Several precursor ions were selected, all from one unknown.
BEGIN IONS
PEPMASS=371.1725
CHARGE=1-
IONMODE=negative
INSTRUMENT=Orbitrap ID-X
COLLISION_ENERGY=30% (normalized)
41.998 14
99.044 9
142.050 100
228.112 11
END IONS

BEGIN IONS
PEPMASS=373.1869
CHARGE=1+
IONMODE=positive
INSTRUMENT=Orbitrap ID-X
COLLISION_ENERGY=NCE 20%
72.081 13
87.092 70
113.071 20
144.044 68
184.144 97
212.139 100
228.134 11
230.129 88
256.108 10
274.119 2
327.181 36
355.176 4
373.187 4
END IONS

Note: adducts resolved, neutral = 372.1798 from 371.1725 as [M-H]-; 372.1796 from 373.1869 as [M+H]+.
formula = C19H24N4O4
fragments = from the [M-H]- precursor, 41.998 CNO-
smiles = CC(C)C(NC(=O)N1CCN(C(=O)c2cc3ccccc3[nH]2)CC1)C(=O)O
